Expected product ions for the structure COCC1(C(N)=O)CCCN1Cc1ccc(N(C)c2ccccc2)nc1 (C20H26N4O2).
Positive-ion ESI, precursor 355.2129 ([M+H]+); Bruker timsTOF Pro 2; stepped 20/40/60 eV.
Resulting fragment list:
• 93.0581=5 C6H7N+
• 94.0657=8 C6H8N+
• 106.0657=4 C7H8N+
• 107.0728=5 C7H9N+
• 114.0920=7 C6H12NO+
• 121.0767=3 C7H9N2+
• 130.0660=2 C9H8N+
• 144.0808=2
• 167.0735=4 C12H9N+
• 168.0790=2
• 169.0779=11 C11H9N2+
• 170.0927=7
• 180.0812=4 C13H10N+
• 182.0909=6
• 183.0922=35 C12H11N2+
• 185.1078=10 C12H13N2+
• 197.1078=100 C13H13N2+
• 199.1234=70 C13H15N2+
• 355.2141=81 C20H27N4O2+
Ion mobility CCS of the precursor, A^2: 191.0
